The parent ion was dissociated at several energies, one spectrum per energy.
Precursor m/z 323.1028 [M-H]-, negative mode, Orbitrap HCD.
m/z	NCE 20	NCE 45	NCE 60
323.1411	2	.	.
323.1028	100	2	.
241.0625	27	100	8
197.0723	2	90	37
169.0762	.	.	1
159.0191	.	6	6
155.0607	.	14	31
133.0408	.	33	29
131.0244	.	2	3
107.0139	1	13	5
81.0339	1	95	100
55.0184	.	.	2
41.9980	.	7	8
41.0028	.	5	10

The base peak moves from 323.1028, C18H15N2O4-, at the lowest energy to 81.0339, C5H5O-, at the highest.
Which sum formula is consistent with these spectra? C18H16N2O4. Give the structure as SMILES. c1ccc(NC(=O)c2ccc(C)o2)c(NC(=O)c2ccc(C)o2)c1.
